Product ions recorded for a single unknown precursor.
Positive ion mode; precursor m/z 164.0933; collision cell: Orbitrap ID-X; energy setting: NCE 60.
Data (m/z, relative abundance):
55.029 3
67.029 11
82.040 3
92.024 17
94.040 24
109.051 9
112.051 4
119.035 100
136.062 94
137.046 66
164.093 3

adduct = [M+H]+
formula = C7H9N5
class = Purines and purine derivatives
name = 9-Ethyladenine
smiles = c12ncnc(N)c1ncn2CC
